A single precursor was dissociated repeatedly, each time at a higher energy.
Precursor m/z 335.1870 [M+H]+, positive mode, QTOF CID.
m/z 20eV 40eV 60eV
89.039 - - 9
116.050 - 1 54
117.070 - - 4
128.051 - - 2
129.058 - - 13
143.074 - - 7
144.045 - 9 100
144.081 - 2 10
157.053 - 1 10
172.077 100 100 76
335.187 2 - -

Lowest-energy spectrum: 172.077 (C11H10NO+) on top. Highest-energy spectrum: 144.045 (C9H6NO+) on top.
{"fragments": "172.077 C11H10NO+; 144.045 C9H6NO+; 129.058 C9H7N+; 116.050 C8H6N+", "formula": "C20H22N4O", "smiles": "CCn1cc(C(=O)N2CCN(c3ccccn3)CC2)c2ccccc21"}
